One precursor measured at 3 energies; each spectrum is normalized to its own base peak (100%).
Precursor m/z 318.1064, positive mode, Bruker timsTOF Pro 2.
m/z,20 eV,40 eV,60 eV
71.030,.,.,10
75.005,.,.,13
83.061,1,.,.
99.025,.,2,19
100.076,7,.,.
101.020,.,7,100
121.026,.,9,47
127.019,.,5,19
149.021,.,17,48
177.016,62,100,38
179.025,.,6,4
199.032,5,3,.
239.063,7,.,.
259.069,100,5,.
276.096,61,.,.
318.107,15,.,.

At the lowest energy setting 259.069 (C11H10F3N2O2+) is the base peak; at the highest, 101.020 (C5H3F2+) is.
{"adduct": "[M+H]+", "fragments": "276.096 C11H13F3N3O2+; 259.069 C11H10F3N2O2+; 149.021 C6H4F3O+; 121.026 C5H4F3+; 101.020 C5H3F2+", "formula": "C13H14F3N3O3", "smiles": "CC(=O)NC(C)(C)c1noc(-c2cc(C)oc2C(F)(F)F)n1"}
